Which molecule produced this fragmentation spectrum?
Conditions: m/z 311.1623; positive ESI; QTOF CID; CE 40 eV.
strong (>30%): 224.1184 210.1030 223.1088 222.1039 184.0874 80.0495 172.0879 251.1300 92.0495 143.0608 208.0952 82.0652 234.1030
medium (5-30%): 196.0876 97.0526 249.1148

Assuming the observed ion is [M+H]+, M is 311.1623 - 1.0073 = 310.1550 Da.
Mass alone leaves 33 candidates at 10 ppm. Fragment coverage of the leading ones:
C13H19FN6O2 -1.1 ppm, 77%
C13H27O6P +1.6 ppm, 68%
C16H18N6O +2.6 ppm, 96%
C10H23ClN6O3 +9.7 ppm, 69%
Taking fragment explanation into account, C16H18N6O ranks highest (+2.6 ppm; RDBE 11).
Key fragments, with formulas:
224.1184 C14H14N3+, loss of C2H5N3O
222.1039 C14H12N3+, loss of C2H7N3O
210.1030 C13H12N3+, loss of C3H7N3O
196.0876 C12H10N3+, loss of C4H9N3O
184.0874 C11H10N3+, loss of C5H9N3O
172.0879 C10H10N3+, loss of C6H9N3O
143.0608 C9H7N2+, loss of C7H12N4O
82.0652 C5H8N+, loss of C11H11N5O
80.0495 C5H6N+, loss of C11H13N5O
Substructures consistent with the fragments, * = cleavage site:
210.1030 *C1CN(c2nc3c(cc2C#N)CCC3)CC1*
184.0874 *CN(C*)c1nc2c(cc1C#N)CCC2
143.0608 *c1nc2c(cc1C#N)CCC2
Match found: C16H18N6O / n1nc(C2CN(c3nc4c(cc3C#N)CCC4)CC2OC)c[nH]1
